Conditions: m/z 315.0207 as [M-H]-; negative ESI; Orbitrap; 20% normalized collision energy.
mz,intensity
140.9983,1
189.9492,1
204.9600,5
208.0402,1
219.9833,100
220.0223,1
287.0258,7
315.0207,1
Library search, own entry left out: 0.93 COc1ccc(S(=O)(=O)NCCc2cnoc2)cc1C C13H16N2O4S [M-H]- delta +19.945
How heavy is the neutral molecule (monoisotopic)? 316.0285
Suggest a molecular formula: C12H13ClN2O4S
Looking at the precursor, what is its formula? C12H12ClN2O4S-
What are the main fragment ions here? 287.0258 C11H12ClN2O3S-, 219.9833 C7H7ClNO3S-
Unsaturation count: 7
2D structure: COc1ccc(S(=O)(=O)NCCc2cnoc2)cc1Cl
